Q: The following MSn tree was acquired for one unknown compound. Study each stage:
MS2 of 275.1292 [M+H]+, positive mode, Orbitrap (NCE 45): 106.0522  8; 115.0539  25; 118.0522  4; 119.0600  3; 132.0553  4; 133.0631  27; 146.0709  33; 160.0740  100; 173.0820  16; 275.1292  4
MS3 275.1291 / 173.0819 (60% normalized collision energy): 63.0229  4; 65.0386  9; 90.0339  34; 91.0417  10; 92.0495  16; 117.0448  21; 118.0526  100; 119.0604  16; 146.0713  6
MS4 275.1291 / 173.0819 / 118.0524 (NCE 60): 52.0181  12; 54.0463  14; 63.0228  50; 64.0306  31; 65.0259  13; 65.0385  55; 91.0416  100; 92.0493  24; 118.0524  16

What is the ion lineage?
C17H15N4+, minus C8H6 gives C9H9N4+
Chemical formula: C17H14N4. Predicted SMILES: C(#Cc1ccccc1)CNc1ccc(-n2cncn2)cc1.
